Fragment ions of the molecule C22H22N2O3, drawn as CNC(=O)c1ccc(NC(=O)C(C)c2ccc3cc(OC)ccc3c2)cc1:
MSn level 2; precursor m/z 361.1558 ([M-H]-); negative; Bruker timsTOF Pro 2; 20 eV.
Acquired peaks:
118.0294: 70 (C7H4NO-) | 170.0738: 515 (C12H10O-) | 175.0513: 1000 (C9H7N2O2-) | 185.0968: 241 (C13H13O-) | 361.1547: 939 (C22H21N2O3-)
